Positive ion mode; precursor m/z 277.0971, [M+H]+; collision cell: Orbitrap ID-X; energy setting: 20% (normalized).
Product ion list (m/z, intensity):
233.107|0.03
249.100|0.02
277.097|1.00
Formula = C17H12N2O2
Precursor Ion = C17H13N2O2+
